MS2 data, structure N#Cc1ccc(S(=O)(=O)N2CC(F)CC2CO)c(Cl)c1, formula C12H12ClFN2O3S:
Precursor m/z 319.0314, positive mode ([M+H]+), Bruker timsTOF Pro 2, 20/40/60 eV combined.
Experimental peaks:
large (>30%): 100.0190; 135.9951 [C7H3ClN+]; 164.0016; 199.9585; 301.0213 [C12H11ClFN2O2S+]. medium (5-30%): 88.0569 [C4H7FN+]; 123.9956; 151.9918; 154.0068; 281.0148 [C12H10ClN2O2S+]. small (<5%): 68.0502 [C4H6N+]; 73.0446 [C4H6F+]; 80.0505; 99.0107; 99.0681 [C5H9NO+]; 228.9838 [C8H6ClN2O2S+]; 319.0290 [C12H13ClFN2O3S+].
CCS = 162.7
